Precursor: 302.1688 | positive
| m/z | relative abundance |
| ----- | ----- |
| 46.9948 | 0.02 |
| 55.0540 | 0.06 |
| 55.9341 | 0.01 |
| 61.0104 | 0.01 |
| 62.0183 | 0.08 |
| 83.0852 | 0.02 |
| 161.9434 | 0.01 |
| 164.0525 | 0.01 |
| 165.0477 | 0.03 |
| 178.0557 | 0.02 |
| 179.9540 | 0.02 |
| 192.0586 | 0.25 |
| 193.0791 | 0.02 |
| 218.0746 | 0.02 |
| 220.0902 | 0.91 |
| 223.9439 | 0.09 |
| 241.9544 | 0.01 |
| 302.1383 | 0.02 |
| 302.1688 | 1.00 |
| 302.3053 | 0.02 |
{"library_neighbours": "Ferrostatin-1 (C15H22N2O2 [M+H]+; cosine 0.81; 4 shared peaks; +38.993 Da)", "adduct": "[M+H]+", "formula": "C17H23N3S", "rdbe": "8", "name": "GNF-Pf-4654", "smiles": "C1CCC(N(C)c2ncnc3sc4c(c23)CCCC4)CC1", "instrument": "Orbitrap ID-X", "collision_energy": "stepped or merged NCE 20/45/60"}
